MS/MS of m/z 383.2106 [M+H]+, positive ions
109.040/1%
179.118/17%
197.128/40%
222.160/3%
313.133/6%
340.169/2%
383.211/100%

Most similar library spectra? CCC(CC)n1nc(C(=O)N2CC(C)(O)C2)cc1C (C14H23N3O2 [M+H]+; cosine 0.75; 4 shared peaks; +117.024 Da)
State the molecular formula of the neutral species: C18H30N4O3S
Moieties: amide, sulfone, tertiary amine, piperazine, pyrazole
Give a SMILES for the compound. CCC(CC)n1nc(C(=O)N2CCN(C3CCS(=O)(=O)C3)CC2)cc1C
MS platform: Orbitrap ID-X
Collision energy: 20% (normalized)
